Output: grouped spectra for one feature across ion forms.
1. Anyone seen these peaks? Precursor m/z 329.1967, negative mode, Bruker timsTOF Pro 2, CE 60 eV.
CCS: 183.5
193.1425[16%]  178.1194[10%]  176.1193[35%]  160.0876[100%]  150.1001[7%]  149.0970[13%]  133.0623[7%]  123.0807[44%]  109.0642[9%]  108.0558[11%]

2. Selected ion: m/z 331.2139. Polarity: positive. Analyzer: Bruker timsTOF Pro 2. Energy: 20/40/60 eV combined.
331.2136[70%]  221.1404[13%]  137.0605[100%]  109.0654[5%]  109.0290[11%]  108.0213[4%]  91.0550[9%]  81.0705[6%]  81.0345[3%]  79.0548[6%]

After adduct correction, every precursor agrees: 330.2040 from 329.1967 as [M-H]-; 330.2066 from 331.2139 as [M+H]+.
{"formula": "C18H26N4O2", "fragments": "from the [M+H]+ precursor, 221.1404 C11H17N4O+, 137.0605 C8H9O2+, 109.0290 C6H5O2+, 91.0550 C7H7+, 81.0705 C6H9+", "smiles": "CCCc1occc1C(=O)N1CCCCC1c1n[nH]c(C(C)C)n1", "name": "2-[5-(propan-2-yl)-1H-1,2,4-triazol-3-yl]-1-(2-propylfuran-3-carbonyl)piperidine"}
